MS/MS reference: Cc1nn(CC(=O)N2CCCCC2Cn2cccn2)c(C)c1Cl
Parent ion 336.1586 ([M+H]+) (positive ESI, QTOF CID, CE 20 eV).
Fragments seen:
LARGE (over 30%): m/z 166.135 [C9H16N3+] 268.122 [C13H19ClN3O+] 336.159 [C16H23ClN5O+]
MEDIUM (5 to 30%): m/z 126.092 [C7H12NO+] 206.130
SMALL (up to 5%): m/z 98.097 [C6H12N+] 171.032 [C7H8ClN2O+]
CCS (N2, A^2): 174.0
